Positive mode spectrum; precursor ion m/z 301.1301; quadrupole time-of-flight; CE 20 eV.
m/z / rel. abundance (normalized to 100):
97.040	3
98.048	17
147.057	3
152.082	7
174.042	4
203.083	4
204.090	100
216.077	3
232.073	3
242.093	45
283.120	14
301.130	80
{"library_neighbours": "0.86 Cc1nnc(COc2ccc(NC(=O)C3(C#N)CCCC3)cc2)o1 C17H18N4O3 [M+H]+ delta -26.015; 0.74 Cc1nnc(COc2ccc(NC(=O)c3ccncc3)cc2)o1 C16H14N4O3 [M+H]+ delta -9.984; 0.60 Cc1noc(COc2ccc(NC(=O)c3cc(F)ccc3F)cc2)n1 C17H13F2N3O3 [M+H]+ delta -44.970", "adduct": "[M+H]+", "candidate_formulas": "C15H16N4O3 (+1.9 ppm), C11H21FO8 (+2.6 ppm), C15H24O2S2 (+3.5 ppm), C13H21N2O4P (-3.6 ppm); 36 CHNOPSFCl formulas within 10 ppm", "formula": "C15H16N4O3", "precursor_ion": "C15H17N4O3+", "fragments": "283.120 C15H15N4O2+; 242.093 C13H12N3O2+; 232.073 C11H10N3O3+; 216.077 C11H10N3O2+; 204.090 C11H12N2O2+; 203.083 C11H11N2O2+; 174.042 C9H6N2O2+; 98.048 C4H6N2O+", "smiles": "Cc1nnc(COc2ccc(NC(=O)C(C)(C)C#N)cc2)o1"}
